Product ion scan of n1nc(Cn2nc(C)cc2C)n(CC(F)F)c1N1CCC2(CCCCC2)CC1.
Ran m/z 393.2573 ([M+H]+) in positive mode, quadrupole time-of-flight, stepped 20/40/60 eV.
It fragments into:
Intense | 393.2583
Moderate | 109.0768, 175.0979, 277.1832, 285.1895, 297.1895, 353.2457, 373.2518
Collision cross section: 197.2
